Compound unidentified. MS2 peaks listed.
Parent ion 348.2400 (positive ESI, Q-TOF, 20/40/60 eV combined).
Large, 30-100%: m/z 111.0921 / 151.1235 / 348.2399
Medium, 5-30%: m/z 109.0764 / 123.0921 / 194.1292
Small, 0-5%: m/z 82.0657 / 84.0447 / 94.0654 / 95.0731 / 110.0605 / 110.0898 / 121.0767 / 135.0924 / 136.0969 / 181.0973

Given [M+H]+, one obtains M = 348.2400 - 1.0073 = 347.2327 Da.
10 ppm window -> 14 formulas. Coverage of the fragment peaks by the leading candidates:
C15H30FN5O3 -1.6 ppm, 90%
C18H29N5O2 +1.7 ppm, 96%
C16H34N3O3P -3.0 ppm, 89%
Highest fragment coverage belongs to C18H29N5O2, which deviates by +1.7 ppm and has RDBE 7.
Assign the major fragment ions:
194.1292 C10H16N3O+, loss of C8H14N2O
151.1235 C9H15N2+, loss of C9H15N3O2
123.0921 C7H11N2+, loss of C11H19N3O2
111.0921 C6H11N2+, loss of C12H19N3O2
109.0764 C6H9N2+, loss of C12H21N3O2
95.0731 C6H9N+, loss of C12H21N4O2
94.0654 C6H8N+, loss of C12H22N4O2
Structural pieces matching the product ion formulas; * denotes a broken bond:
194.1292 *C(=O)NC(CC)c1c(C)nn(C)c1C
151.1235 *C(CC)c1c(C)nn(C)c1C
123.0921 *C(*)c1c(C)nn(C)c1C
111.0921 *c1c(C)nn(C)c1C
This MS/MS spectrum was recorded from CCc1noc(CC)c1CNC(=O)NC(CC)c1c(C)nn(C)c1C, which has the formula C18H29N5O2.
